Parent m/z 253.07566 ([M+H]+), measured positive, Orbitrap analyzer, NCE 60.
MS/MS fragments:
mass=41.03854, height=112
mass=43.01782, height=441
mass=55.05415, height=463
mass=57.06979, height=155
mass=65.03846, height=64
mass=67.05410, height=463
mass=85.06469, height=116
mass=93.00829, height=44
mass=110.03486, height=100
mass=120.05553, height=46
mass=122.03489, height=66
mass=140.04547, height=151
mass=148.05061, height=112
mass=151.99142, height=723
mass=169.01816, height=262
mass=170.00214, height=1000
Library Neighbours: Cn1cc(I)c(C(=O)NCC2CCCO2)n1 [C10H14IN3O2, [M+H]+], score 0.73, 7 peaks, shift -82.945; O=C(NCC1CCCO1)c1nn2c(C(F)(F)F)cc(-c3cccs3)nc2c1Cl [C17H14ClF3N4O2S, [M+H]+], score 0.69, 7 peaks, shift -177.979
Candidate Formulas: C10H9F5N2 (-0.8 ppm), C10H12N4O2S (+1.1 ppm), C18H8N2 (-1.4 ppm), C7H13FN4O3S (-3.4 ppm); 9 CHNOPSFCl formulas within 5 ppm
Formula: C10H12N4O2S
Smiles: O=c1[nH]c(=S)n(CC2CCCO2)c2nc[nH]c12
